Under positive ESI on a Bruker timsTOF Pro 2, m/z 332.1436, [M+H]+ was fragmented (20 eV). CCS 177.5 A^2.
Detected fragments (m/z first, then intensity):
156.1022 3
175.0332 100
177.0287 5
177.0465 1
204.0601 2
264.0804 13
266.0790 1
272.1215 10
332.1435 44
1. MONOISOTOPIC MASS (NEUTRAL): 331.1354
2. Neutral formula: C17H21N3O2S
3. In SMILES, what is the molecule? COC(=O)CN(Cc1csc(-c2ccccn2)n1)C1CCCC1
4. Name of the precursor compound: methyl 2-[cyclopentyl({[2-(pyridin-2-yl)-1,3-thiazol-4-yl]methyl})amino]acetate
